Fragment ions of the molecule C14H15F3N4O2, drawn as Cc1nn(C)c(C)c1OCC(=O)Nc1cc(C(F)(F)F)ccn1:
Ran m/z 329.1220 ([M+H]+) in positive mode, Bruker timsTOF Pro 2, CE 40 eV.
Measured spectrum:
mass: 127.087,203.043,175.048,162.040,98.061,110.084,125.072,146.022,139.087,189.027,135.030,110.061
Abundance: 100.0,58.7,56.0,48.4,13.7,9.2,8.0,7.6,6.7,6.5,5.4,3.4
label: C6H11N2O+,C8H6F3N2O+,C7H6F3N2+,C6H5F3N2+,-,C6H10N2+,-,C6H3F3N+,C7H11N2O+,C7H4F3N2O+,-,-
